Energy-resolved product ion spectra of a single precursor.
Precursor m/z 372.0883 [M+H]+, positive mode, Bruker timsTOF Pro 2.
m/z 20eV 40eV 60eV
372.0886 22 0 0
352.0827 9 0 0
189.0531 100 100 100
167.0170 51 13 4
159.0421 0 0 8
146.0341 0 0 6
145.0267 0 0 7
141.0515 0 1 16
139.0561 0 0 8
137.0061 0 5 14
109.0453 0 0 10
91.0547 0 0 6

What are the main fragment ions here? 189.0531 C9H8F3O+, 141.0515 C8H7F2+. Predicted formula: C17H16F3NO3S. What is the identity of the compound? N-{[4-methoxy-2-(trifluoromethyl)phenyl]methyl}-4H,6H,7H-thieno[3,2-c]pyran-2-carboxamide. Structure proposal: COc1ccc(CNC(=O)c2cc3c(s2)CCOC3)c(C(F)(F)F)c1.
